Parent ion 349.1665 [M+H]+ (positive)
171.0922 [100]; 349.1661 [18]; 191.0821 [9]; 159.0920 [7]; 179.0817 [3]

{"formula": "C20H20N4O2", "groups": "aniline nitrogen; carbamate; benzene ring; pyrazole", "smiles": "Cc1cccc(-c2[nH]ncc2CNc2ccc(N3CCOC3=O)cc2)c1", "instrument": "Bruker timsTOF Pro 2", "collision_energy": "20 eV", "ccs": "180.4"}
